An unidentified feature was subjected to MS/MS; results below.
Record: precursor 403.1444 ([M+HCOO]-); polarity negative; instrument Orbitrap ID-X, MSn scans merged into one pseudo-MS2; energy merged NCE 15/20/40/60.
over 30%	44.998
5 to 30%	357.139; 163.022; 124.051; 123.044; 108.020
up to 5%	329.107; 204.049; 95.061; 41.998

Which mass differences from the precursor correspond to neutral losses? CH2O2 (formic acid from the adduct) to 357.139
So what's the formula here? C18H22N4O2S
Give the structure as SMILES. CCSc1ccccc1C(=O)N1CCC(n2cc(NC(C)=O)cn2)C1
